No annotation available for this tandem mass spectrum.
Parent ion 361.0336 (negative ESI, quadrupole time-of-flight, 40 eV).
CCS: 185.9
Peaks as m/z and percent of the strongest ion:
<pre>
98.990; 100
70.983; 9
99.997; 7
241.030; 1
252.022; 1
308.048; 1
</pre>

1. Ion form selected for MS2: [M-H]-
2. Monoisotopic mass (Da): 362.0404
3. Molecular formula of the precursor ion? C16H11ClFN4OS-
4. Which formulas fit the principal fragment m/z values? 99.997 C2H2N3S-
5. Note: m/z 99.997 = C2H2N3S-
6. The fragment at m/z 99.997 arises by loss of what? C14H9ClFNO
7. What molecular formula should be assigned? C16H12ClFN4OS
8. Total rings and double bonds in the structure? 12
9. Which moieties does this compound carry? amide; thioether; benzene ring; aryl fluoride; aryl chloride
10. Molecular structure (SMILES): O=C(Nc1cc(Cl)ccc1F)c1ccc(CSc2nnc[nH]2)cc1
